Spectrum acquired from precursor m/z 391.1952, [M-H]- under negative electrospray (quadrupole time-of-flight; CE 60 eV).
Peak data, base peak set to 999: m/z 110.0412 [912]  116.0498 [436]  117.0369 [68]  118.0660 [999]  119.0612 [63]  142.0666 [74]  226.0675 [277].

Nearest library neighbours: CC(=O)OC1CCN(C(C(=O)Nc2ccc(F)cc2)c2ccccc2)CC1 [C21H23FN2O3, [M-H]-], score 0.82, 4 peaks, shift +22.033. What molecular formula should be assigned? C23H25FN4O. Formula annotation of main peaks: 226.0675 C14H9FNO-, 142.0666 C10H8N-, 118.0660 C8H8N-, 116.0498 C8H6N-, 110.0412 C6H5FN-. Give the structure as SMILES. Cn1nccc1C1CCN(C(C(=O)Nc2ccc(F)cc2)c2ccccc2)CC1.
